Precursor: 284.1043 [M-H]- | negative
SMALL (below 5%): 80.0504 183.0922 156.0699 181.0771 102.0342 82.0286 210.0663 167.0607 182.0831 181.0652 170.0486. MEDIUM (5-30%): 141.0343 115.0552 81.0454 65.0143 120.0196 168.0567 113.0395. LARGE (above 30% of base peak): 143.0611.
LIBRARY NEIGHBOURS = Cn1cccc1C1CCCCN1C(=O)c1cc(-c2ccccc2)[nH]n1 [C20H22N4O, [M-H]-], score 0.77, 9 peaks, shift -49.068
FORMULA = C15H15N3O3
FRAGMENTS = 143.0611 C9H7N2-, 120.0196 C5H2N3O-, 65.0143 C3HN2-
RDBE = 10
SMILES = O=C(O)CN(C(=O)c1cc(-c2ccccc2)[nH]n1)C1CC1
INSTRUMENT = Bruker timsTOF Pro 2
COLLISION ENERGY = 60 eV
CCS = 168.7
